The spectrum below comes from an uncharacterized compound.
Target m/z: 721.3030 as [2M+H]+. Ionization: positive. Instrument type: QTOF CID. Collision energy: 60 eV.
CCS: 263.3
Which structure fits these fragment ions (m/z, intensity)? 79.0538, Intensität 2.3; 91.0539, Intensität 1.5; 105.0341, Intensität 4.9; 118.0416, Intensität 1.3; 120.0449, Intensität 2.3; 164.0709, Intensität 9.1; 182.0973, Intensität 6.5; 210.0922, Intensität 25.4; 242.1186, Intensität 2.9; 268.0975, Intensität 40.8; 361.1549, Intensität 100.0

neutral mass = 360.1474
fragments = 361.1549 C22H21N2O3+, 268.0975 C16H14NO3+, 210.0922 C14H12NO+, 182.0973 C13H12N+, 164.0709 C9H10NO2+, 105.0341 C7H5O+
formula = C22H20N2O3
rdbe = 14
name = 4-[(1,3-dioxo-2,3,3a,4,7,7a-hexahydro-1H-isoindol-2-yl)methyl]-N-phenylbenzamide
smiles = C1C=CCC2C(=O)N(Cc3ccc(C(=O)Nc4ccccc4)cc3)C(=O)C12
